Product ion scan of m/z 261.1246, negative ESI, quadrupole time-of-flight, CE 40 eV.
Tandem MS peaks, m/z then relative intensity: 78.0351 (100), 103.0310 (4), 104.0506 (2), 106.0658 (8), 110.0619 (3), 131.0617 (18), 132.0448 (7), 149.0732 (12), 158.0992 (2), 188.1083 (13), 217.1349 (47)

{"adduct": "[M-H]-", "formula": "C14H18N2O3", "groups": "carboxylic acid, amide, pyridine, pyrrolidine", "smiles": "CCc1cccnc1C(=O)N1CC(C)C(C(=O)O)C1"}
